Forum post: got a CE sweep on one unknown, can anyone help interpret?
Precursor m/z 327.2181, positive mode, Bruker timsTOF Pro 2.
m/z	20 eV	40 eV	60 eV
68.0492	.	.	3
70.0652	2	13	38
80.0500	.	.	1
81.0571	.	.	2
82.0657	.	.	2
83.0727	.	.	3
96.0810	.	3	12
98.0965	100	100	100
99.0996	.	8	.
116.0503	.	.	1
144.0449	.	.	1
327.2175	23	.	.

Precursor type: [M+H]+
Note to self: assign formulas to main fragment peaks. 98.0965 C6H12N+; 96.0810 C6H10N+; 70.0652 C4H8N+
Formula: C19H26N4O
Identify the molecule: 3-methyl-4-[4-(1-methylpiperidin-3-yl)piperazine-1-carbonyl]benzonitrile
Proposed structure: Cc1cc(C#N)ccc1C(=O)N1CCN(C2CCCN(C)C2)CC1
